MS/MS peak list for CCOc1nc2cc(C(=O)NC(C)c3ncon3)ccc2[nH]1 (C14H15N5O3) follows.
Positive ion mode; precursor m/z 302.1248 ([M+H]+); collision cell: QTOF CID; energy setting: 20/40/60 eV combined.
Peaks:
# abundant (above 30% of base peak)
161.035
# less abundant (5-30%)
133.040	274.094	204.077	105.045	302.125	134.048
# low abundance (below 5%)
189.066
